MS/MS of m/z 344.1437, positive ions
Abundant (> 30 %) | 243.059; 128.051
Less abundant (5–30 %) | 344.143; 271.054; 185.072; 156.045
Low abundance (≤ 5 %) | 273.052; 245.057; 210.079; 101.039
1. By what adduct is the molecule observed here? [M+H]+
2. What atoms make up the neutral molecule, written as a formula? C18H21N3O2S
3. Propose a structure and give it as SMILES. CC(C)N(C)C(=O)C1CSCN1C(=O)c1ccc2ccccc2n1
4. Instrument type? Bruker timsTOF Pro 2
5. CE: 20/40/60 eV combined
6. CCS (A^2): 179.1
